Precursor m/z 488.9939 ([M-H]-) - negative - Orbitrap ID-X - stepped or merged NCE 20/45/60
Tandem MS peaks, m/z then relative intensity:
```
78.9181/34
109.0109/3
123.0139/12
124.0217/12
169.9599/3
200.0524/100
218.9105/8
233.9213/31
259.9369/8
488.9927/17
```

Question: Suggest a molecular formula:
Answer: C21H19BrN2O3S2
Question: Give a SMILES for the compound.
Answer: CC(NS(=O)(=O)c1ccc(Br)cc1)C(=O)Nc1ccccc1Sc1ccccc1
